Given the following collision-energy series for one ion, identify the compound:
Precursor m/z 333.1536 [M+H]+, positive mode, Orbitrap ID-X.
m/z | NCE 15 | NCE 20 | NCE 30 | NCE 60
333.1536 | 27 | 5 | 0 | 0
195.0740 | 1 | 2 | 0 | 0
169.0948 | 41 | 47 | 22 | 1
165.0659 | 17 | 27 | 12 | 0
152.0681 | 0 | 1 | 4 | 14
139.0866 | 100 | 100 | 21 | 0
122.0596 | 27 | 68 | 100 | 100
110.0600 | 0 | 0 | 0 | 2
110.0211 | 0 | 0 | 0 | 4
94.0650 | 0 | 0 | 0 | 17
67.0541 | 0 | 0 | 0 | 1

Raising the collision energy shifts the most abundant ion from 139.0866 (C7H11N2O+) to 122.0596 (C7H8NO+).
formula: C14H19F3N4O2
smiles: Cc1c[nH]c(=O)c(CNC(=O)NC2CCN(CC(F)(F)F)C2)c1
